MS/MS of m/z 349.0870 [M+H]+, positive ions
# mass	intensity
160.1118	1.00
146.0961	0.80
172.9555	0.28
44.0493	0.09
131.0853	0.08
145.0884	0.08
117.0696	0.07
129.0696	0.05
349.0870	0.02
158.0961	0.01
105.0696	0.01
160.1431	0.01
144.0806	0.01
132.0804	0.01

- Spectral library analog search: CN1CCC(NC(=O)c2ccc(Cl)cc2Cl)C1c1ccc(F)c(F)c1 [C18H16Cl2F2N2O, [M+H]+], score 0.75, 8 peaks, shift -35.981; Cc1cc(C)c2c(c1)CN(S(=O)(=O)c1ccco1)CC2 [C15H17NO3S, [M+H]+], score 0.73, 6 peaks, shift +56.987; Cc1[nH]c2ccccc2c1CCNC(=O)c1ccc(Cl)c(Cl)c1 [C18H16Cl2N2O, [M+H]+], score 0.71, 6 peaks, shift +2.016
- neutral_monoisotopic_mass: 348.0796
- Based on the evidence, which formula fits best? C18H18Cl2N2O
- Which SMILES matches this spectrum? CN1CCc2ccccc2C1CNC(=O)c1ccc(Cl)c(Cl)c1
- Name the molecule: BPR1M97
- Instrument: Orbitrap ID-X
- Collision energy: NCE 45%
